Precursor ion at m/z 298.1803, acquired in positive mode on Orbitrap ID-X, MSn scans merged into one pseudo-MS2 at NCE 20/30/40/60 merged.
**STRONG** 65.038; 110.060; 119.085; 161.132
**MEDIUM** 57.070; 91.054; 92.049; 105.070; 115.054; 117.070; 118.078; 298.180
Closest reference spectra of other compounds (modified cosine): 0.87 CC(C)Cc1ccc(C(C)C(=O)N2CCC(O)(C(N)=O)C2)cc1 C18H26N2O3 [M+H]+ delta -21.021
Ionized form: [M+H]+
Neutral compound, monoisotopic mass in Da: 297.1729
Elemental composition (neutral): C19H23NO2
Any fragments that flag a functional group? 91.054 = benzyl/tropylium, 57.070 = butyl cation
Which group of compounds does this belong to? Monoterpenoids
Translate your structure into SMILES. CC(C)Cc1ccc(C(C)C(=O)OCc2ccccn2)cc1
Name: ibuprofen piconol
